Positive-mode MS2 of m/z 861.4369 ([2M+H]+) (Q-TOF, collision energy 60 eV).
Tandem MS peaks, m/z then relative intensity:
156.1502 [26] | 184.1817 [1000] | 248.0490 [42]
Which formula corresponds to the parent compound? C21H30N6O2S
Precursor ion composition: C42H61N12O4S2+
Assigned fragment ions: 248.0490 C11H10N3O2S+; 184.1817 C10H22N3+
Which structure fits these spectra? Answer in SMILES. CCN1CCN(C2CCN(C(=O)Nc3nnc(Cc4cccc(OC)c4)s3)C2)CC1
